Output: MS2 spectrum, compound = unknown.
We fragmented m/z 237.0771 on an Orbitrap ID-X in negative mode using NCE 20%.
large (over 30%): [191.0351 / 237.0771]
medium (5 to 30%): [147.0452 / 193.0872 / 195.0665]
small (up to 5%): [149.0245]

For [M-H]- the neutral molecule weighs 237.0771 + 1.0073 = 238.0844.
For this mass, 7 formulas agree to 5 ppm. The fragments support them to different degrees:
C8H10F4N4 +0.9 ppm, 0%
C12H14O5 +1.1 ppm, 100%
C10H16F2O2S +2.0 ppm, 92%
C13H18S2 -2.6 ppm, 0%
C7H15ClN4O3 +4.7 ppm, 26%
Fragment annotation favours C12H14O5, with a +1.1 ppm error and RDBE of 6.
Key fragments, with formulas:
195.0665 C10H11O4-, loss of C2H2O
193.0872 C11H13O3-, loss of carbon dioxide (CO2)
191.0351 C10H7O4-, loss of ethanol (C2H6O)
149.0245 C8H5O3-, loss of C4H8O2
147.0452 C9H7O2-, loss of C3H6O3
Biosynthetic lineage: Polyketides > Aromatic polyketides
Family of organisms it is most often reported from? Pleosporaceae
The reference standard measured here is Curvulin, C12H14O5, O=C(Cc1cc(O)cc(O)c1C(C)=O)OCC.
